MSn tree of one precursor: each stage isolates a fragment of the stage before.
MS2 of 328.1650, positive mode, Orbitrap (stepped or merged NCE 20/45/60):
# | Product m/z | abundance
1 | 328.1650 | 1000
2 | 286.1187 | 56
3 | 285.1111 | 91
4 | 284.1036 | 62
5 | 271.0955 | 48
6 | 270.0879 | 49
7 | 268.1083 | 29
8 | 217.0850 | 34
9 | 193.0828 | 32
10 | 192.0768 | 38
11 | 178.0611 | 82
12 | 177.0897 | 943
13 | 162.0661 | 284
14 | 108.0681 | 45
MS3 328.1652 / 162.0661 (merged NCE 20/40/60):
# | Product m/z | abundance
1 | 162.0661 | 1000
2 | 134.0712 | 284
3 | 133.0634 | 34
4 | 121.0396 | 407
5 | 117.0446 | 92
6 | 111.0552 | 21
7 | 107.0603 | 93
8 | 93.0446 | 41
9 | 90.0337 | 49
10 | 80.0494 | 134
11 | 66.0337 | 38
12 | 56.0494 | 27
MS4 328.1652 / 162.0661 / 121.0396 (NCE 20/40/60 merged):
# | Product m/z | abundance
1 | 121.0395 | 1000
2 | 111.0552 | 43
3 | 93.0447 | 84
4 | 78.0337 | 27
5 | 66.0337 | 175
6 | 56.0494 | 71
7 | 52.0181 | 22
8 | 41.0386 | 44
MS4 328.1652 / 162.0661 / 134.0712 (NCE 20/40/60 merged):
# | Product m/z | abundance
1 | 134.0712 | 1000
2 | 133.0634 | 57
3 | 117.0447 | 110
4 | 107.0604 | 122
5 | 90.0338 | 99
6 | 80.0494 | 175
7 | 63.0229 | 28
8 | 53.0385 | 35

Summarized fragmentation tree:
C18H22N3O3+, minus C10H14O2 gives C8H8N3O+, minus C2H3N gives C6H5N2O+
C18H22N3O3+, minus C10H14O2 gives C8H8N3O+, minus CO gives C7H8N3+
adduct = [M+H]+
formula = C18H21N3O3
smiles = CCCOc1cccc(Oc2cc3c(cc2N)n(C)c(=O)n3C)c1
